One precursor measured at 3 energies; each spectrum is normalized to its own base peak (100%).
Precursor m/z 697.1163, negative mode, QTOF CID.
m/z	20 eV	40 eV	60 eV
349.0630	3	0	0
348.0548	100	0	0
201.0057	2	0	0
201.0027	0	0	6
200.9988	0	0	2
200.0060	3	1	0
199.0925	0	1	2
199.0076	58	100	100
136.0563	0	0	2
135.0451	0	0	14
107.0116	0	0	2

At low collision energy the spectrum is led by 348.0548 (C16H14NO6S-); at high energy, 199.0076 (C8H7O4S-) takes over.
ADDUCT	[2M-H]-
FRAGMENTS	348.0548 C16H14NO6S-, 199.0076 C8H7O4S-, 135.0451 C8H7O2-
FORMULA	C16H15NO6S
SMILES	O=C(O)C(NS(=O)(=O)c1ccc2c(c1)OCCO2)c1ccccc1
